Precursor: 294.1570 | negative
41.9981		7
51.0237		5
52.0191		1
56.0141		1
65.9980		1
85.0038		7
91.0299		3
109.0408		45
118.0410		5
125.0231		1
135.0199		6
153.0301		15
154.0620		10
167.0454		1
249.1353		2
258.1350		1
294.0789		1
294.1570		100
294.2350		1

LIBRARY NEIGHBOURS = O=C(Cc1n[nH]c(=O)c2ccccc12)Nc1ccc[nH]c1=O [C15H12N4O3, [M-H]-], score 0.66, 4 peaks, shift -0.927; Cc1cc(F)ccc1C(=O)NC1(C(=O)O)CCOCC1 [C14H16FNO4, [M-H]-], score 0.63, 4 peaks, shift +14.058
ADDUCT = [M-H]-
NEUTRAL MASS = 295.1644
FORMULA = C13H21N5O3
FRAGMENTS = 154.0620 C6H8N3O2-, 153.0301 C6H5N2O3-, 135.0199 C6H3N2O2-, 51.0237 C4H3-, 41.9981 CNO-
SMILES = CCCc1[nH]nc(C(=O)N2CC(CN)CC2C)c1[N+](=O)[O-]
INSTRUMENT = Orbitrap ID-X, MSn scans merged into one pseudo-MS2
COLLISION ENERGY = NCE 20/40/45/60 merged
